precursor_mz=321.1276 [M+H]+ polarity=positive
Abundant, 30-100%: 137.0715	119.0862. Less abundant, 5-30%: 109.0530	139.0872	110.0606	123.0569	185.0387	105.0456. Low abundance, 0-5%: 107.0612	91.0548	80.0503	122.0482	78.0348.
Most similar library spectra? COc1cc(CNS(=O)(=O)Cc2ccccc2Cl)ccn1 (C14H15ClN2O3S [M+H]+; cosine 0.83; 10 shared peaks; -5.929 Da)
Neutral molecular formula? C16H20N2O3S
Candidate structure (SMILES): COc1cc(CNS(=O)(=O)Cc2ccc(C)c(C)c2)ccn1
Which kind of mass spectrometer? Bruker timsTOF Pro 2
Collision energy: 40 eV
CCS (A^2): 177.4
